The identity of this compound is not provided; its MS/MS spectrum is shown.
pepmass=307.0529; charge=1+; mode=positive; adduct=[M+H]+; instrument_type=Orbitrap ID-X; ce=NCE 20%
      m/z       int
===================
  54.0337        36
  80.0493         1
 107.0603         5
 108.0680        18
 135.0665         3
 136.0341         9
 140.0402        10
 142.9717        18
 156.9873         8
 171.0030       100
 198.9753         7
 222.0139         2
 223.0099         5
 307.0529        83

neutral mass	306.0454
formula	C12H11ClN6S
groups	aniline nitrogen; thioether; benzene ring; aryl chloride
smiles	c1cc(SCCNc2ccc3nnnn3n2)ccc1Cl
